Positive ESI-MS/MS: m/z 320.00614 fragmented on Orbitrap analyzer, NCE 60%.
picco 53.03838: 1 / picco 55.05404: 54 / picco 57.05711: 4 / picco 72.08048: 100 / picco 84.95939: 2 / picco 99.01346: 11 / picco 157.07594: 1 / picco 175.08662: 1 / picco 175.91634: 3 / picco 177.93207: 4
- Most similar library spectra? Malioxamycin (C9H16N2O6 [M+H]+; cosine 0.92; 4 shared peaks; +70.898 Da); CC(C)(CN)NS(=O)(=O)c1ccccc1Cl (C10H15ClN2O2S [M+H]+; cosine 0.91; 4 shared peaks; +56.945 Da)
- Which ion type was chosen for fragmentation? [M+H]+
- MONOISOTOPIC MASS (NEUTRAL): 318.9990
- Based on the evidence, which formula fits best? C10H14BrN3O2S
- Structure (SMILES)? CC(C)C(NC(=O)Nc1cscc1Br)C(N)=O
